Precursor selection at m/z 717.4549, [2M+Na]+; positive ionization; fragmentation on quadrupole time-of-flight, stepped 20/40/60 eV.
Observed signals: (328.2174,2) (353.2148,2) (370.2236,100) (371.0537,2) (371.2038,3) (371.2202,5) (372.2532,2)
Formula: C18H29N5O2
Rdbe: 7
